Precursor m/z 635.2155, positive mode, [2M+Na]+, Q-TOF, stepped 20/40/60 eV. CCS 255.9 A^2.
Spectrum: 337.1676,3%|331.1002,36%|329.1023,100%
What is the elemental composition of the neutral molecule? C16H19ClN2O2. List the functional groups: amide, tertiary amine, benzene ring, pyrrolidine, furan, aryl chloride. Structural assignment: C(=O)(c1cc2cc(Cl)ccc2o1)N1CC(C)C(N(C)C)C1.
